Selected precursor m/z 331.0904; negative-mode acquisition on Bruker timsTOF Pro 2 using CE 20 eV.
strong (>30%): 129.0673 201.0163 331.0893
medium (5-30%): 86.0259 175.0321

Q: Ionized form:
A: [M-H]-
Q: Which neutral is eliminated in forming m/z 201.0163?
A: C5H10N2O2
Q: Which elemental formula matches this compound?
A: C14H15F3N2O4
Q: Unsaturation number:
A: 7
Q: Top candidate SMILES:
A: NC(=O)C1CN(C(=O)Cc2ccc(OC(F)(F)F)cc2)CCO1
